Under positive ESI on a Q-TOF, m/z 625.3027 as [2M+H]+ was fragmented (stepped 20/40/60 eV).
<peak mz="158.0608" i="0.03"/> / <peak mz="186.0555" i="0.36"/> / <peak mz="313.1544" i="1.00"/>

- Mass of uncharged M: 312.1474
- So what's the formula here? C18H20N2O3
- Which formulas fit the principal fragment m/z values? 313.1544 C18H21N2O3+; 186.0555 C11H8NO2+
- 2D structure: Cc1ccc(-c2ocnc2C(=O)N2CCC3(CCOC3)C2)cc1
- Name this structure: 7-[5-(4-methylphenyl)-1,3-oxazole-4-carbonyl]-2-oxa-7-azaspiro[4.4]nonane
